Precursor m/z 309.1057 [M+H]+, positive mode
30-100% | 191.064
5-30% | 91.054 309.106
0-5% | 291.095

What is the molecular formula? C18H16N2OS. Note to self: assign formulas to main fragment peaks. 191.064 C10H11N2S+, 91.054 C7H7+. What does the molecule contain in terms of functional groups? amide; benzene ring; thiazole. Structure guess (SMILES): c1(NC(=O)Cc2ccccc2)ncc(Cc2ccccc2)s1. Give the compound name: N-(5-benzyl-1,3-thiazol-2-yl)-2-phenylacetamide. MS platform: Orbitrap ID-X. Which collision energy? 30% (normalized).
